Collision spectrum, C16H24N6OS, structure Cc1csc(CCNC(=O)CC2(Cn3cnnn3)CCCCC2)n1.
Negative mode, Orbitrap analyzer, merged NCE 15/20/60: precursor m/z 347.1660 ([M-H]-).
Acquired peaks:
BEGIN PEAKS
194.1294: 1000
41.9980: 171 CNO-
319.1609: 88
41.0140: 78
112.0219: 32
END PEAKS
